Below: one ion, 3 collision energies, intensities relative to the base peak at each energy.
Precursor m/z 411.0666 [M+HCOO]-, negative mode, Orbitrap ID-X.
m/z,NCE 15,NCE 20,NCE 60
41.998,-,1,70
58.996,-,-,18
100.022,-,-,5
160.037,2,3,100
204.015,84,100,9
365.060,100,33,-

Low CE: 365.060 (C14H16F3N2O2S2-) most intense. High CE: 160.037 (C7H5F3N-) most intense.
Formula	C14H17F3N2O2S2
Smiles	O=C(NCC1(O)CSCCSC1)Nc1ccc(C(F)(F)F)cc1
